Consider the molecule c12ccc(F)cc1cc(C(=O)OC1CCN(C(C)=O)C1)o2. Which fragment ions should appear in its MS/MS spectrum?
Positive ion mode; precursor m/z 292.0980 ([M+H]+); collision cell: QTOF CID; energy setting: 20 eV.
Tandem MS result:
70.0652 : 100 (C4H8N+); 112.0758 : 51 (C6H10NO+); 292.0978 : 39 (C15H15FNO4+); 163.0197 : 14 (C9H4FO2+); 250.0872 : 6 (C13H13FNO3+); 181.0300 : 5 (C9H6FO3+)
Ion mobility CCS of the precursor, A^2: 173.6
